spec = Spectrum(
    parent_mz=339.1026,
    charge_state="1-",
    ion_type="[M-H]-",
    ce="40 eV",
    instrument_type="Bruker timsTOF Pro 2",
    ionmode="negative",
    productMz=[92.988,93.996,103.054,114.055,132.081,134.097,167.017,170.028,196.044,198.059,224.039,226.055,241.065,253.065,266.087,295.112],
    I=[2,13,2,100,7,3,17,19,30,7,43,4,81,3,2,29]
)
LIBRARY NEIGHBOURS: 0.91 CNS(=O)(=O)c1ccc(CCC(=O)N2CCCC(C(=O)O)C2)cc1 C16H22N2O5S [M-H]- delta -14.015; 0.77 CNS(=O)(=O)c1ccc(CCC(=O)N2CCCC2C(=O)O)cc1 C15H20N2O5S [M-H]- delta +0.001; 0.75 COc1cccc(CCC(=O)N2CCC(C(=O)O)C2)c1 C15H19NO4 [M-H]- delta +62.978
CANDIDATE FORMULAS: C15H20N2O5S (+1.7 ppm), C11H11F3N10 (-6.3 ppm), C19H12N6O (+7.7 ppm), C12H16N6O6 (-9.6 ppm); 82 CHNOPSFCl formulas within 10 ppm
FORMULA: C15H20N2O5S
FRAGMENTS: 241.065 C10H13N2O3S-, 224.039 C10H10NO3S-, 114.055 C5H8NO2-
GROUPS: carboxylic acid; amide; sulfonamide; benzene ring; pyrrolidine
NAME: 1-{3-[4-(methylsulfamoyl)phenyl]propanoyl}pyrrolidine-3-carboxylic acid
SMILES: C(=O)(CCc1ccc(S(=O)(=O)NC)cc1)N1CCC(C(=O)O)C1
